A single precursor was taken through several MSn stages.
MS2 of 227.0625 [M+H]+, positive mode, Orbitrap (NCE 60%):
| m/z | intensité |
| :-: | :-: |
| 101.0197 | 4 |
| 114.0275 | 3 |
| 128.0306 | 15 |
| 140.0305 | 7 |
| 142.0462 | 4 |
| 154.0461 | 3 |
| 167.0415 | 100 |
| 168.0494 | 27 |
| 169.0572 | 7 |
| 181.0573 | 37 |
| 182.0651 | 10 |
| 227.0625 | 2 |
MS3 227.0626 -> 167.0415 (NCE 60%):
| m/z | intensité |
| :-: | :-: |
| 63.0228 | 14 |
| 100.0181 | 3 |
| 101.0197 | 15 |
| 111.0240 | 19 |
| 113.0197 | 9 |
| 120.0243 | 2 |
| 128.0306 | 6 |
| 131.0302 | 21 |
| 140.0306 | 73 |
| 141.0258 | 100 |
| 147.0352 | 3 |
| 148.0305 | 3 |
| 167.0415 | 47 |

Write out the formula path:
C10H9F2N2O2+ -(C2H4O2)-> C8H5F2N2+
FORMULA	C10H8F2N2O2
SMILES	Cc1nc2cc(F)c(F)cc2n1CC(=O)O
